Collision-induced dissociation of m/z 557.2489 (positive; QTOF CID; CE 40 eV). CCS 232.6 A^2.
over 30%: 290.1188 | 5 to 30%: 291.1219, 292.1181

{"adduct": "[2M+Na]+", "formula": "C14H21NO2S", "fragments": "290.1188 C14H21NNaO2S+"}
